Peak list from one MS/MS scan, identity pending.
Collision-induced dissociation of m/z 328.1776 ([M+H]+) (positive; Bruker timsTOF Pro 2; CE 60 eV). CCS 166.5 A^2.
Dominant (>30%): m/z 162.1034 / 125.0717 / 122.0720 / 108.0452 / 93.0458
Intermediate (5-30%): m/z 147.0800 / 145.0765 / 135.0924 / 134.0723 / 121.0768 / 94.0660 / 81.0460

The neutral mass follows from [M+H]+ as 328.1776 - 1.0073 = 327.1703 Da.
Mass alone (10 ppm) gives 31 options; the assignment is C17H21N5O2, error +2.4 ppm, RDBE 10.
Proposed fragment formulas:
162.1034 C9H12N3+, loss of C8H10N2O2
125.0717 C6H9N2O+, loss of C11H13N3O
122.0720 C6H8N3+, loss of C11H14N2O2
108.0452 C6H6NO+, loss of C11H16N4O
93.0458 C5H5N2+, loss of C12H17N3O2
Formula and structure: C17H21N5O2; CC(=O)NCc1cc(OC2CCN(c3ccnc(C)n3)C2)ccn1
